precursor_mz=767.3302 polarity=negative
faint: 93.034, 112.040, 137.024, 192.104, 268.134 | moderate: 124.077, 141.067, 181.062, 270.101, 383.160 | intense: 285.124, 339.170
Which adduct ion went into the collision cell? [2M-H]-. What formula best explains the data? C21H24N2O5. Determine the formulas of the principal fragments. 383.160 C21H23N2O5-; 339.170 C20H23N2O3-; 141.067 C6H9N2O2-; 124.077 C7H10NO-. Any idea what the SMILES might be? Cc1oc(CN(C)C(=O)C2CC(=O)N(CCc3ccccc3)C2)cc1C(=O)O. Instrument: Bruker timsTOF Pro 2. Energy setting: 60 eV. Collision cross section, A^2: 273.0.
